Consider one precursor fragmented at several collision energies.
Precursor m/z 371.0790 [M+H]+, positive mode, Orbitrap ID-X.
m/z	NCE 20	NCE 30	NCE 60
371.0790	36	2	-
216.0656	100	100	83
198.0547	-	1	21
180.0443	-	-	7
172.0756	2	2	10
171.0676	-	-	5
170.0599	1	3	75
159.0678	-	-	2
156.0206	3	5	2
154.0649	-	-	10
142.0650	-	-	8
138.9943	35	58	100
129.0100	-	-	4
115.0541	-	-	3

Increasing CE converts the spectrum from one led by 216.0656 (C12H10NO3+) to one led by 138.9943 (C7H4ClO+).
Q: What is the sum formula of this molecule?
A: C19H15ClN2O4
Q: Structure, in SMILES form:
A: O=C(NC(Cc1cc(=O)[nH]c2ccccc12)C(=O)O)c1ccccc1Cl
